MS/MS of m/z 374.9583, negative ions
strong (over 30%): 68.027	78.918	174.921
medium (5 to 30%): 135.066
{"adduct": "[M-H]-", "neutral_mass": "375.9663", "formula": "C11H13BrN4O2S2", "precursor_ion": "C11H12BrN4O2S2-", "fragments": "174.921 C5H4BrS-, 135.066 C6H7N4-, 78.918 Br-, 68.027 C2H2N3-", "diagnostic_ions": "78.918 = bromide", "name": "5-bromo-4-methyl-N-{5H,6H,7H,8H-[1,2,4]triazolo[1,5-a]pyridin-8-yl}thiophene-2-sulfonamide", "smiles": "Cc1cc(S(=O)(=O)NC2CCCn3ncnc32)sc1Br", "instrument": "Bruker timsTOF Pro 2", "collision_energy": "60 eV", "ccs": "173.2"}
